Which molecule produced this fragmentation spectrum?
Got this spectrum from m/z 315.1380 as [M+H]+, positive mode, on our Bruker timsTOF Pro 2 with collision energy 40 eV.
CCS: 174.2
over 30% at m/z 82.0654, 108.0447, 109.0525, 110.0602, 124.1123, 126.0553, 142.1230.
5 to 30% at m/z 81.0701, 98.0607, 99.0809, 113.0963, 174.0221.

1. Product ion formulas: 142.1230 C8H16NO+, 124.1123 C8H14N+, 109.0525 C6H7NO+, 108.0447 C6H6NO+, 82.0654 C5H8N+
2. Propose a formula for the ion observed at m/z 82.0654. C5H8N+
3. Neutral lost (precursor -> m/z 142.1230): C6H7NO3S
4. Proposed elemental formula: C14H22N2O4S
5. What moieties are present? alcohol, methoxy, sulfonamide, pyridine
6. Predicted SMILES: COc1cncc(S(=O)(=O)N2CCC(O)CC(C)(C)C2)c1
